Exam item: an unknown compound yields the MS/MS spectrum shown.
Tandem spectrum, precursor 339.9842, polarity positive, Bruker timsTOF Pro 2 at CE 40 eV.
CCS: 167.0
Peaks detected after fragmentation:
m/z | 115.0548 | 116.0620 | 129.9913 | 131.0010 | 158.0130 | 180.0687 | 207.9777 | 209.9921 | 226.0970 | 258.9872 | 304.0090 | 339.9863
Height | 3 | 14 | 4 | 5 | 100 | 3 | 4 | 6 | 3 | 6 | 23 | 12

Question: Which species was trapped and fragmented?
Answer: [M+H]+
Question: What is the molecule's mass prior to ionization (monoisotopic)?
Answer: 338.9774
Question: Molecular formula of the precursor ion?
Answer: C13H12BrClN3O+
Question: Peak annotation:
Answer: 304.0090 C13H11BrN3O+, 209.9921 C9H9BrN+, 207.9777 C9H7BrN+, 158.0130 C5H5ClN3O+, 131.0010 C4H4ClN2O+, 129.9913 C4H3ClN2O+, 116.0620 C9H8+
Question: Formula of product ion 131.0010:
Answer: C4H4ClN2O+
Question: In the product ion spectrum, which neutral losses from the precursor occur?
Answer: ClH (hydrogen chloride) to 304.0090
Question: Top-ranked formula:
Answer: C13H11BrClN3O
Question: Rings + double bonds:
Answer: 9
Question: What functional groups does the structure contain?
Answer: aniline nitrogen; benzene ring; aryl chloride; aryl bromide
Question: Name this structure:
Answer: 5-(6-bromo-1,2,3,4-tetrahydroisoquinolin-2-yl)-4-chloro-2,3-dihydropyridazin-3-one
Question: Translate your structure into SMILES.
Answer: O=c1[nH]ncc(N2CCc3cc(Br)ccc3C2)c1Cl
